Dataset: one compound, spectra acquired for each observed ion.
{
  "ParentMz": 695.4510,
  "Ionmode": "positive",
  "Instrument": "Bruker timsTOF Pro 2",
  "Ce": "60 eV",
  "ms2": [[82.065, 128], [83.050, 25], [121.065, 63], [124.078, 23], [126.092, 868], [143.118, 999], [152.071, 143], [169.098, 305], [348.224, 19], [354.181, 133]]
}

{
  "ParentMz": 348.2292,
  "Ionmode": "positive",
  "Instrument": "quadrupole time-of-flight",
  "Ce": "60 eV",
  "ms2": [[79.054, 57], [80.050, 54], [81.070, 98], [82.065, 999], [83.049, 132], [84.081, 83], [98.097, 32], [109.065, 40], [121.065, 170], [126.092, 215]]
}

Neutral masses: 347.2219 from 695.4510 as [2M+H]+; 347.2219 from 348.2292 as [M+H]+.
Assigned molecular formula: C19H29N3O3
Assigned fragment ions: from the [2M+H]+ precursor, 169.098 C8H13N2O2+, 152.071 C8H10NO2+, 143.118 C7H15N2O+, 126.092 C7H12NO+, 82.065 C5H8N+
Best-matching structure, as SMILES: COc1ccc(CCC(C)NC(=O)N2CCC(CC(N)=O)CC2)cc1
